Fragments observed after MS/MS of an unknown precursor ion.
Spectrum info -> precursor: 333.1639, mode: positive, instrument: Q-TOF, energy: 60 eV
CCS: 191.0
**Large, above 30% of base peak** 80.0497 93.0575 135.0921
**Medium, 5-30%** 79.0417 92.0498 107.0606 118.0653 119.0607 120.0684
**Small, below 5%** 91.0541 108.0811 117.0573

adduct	[M+H]+
formula	C18H24N2O2S
groups	sulfonamide; benzene ring; pyridine
smiles	CCN(Cc1ccncc1)S(=O)(=O)c1ccc(C(C)(C)C)cc1
